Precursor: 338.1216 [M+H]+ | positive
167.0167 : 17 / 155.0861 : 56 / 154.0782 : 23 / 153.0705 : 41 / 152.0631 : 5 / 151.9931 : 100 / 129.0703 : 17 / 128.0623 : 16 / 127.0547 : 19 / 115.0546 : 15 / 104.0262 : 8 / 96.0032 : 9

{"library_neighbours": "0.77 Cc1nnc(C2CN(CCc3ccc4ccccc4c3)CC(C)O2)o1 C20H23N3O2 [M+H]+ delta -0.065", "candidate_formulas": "C20H19NO2S (+2.0 ppm), C12H24ClN5S2 (-5.5 ppm), C14H24ClNO4S (+8.5 ppm); 61 CHNOPSFCl formulas within 10 ppm", "formula": "C20H19NO2S", "fragments": "155.0861 C12H11+, 154.0782 C12H10+, 153.0705 C12H9+, 151.9931 C7H4O2S+, 127.0547 C10H7+", "smiles": "CC(NC(=O)c1ccccc1S(C)=O)c1ccc2ccccc2c1", "instrument": "Bruker timsTOF Pro 2", "collision_energy": "60 eV", "ccs": "182.6"}
